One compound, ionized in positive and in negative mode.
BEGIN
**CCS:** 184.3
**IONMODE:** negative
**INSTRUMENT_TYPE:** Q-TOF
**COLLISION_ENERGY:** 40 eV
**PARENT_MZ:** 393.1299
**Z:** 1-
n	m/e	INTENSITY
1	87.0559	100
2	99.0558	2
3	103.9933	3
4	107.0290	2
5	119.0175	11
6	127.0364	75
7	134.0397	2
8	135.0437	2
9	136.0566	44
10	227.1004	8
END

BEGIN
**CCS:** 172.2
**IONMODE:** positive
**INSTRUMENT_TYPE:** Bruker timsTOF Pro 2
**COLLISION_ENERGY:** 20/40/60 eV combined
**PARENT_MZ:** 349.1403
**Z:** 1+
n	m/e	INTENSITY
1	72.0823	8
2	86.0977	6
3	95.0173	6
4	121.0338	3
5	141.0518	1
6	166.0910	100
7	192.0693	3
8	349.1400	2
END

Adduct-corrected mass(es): 348.1317 from 393.1299 as [M+HCOO]-, 348.1330 from 349.1403 as [M+H]+.
{"formula": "C15H22F2N2O3S", "fragments": "from the [M+H]+ precursor, 166.0910 C6H16NO2S+; 95.0173 C2H7O2S+; 86.0977 C5H12N+; 72.0823 C4H10N+", "name": "1-[2-(2,3-difluorophenyl)ethyl]-3-ethyl-3-(1-methanesulfonylpropan-2-yl)urea", "smiles": "CCN(C(=O)NCCc1cccc(F)c1F)C(C)CS(C)(=O)=O"}
